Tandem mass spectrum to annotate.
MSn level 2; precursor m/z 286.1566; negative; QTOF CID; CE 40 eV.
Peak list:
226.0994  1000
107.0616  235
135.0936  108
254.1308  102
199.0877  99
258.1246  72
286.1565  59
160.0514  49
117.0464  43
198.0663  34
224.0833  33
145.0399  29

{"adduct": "[M-H]-", "formula": "C16H21N3O2", "smiles": "COCCC1(CNc2nc3ccccc3c(=O)[nH]2)CCC1"}
